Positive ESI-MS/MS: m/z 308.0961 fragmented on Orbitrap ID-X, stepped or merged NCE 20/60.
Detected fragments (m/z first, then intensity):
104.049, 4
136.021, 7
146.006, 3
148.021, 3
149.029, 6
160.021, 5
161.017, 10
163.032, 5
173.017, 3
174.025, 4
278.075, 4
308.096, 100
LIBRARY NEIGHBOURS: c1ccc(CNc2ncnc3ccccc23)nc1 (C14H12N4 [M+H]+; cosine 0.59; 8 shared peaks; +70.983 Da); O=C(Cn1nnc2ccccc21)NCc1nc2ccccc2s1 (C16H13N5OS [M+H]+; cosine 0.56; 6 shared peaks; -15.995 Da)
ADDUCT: [M+H]+
CANDIDATE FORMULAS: C12H18FNO5S (-0.5 ppm), C16H13N5S (-1.1 ppm), C11H17NO9 (-4.9 ppm); 22 CHNOPSFCl formulas within 5 ppm
FORMULA: C16H13N5S
FRAGMENTS: 136.021 C7H6NS+
GROUPS: aniline nitrogen, benzene ring, pyrazole, thiazole
SMILES: c1cccc2sc(-c3c(Nc4ccccc4)n[nH]c3N)nc12
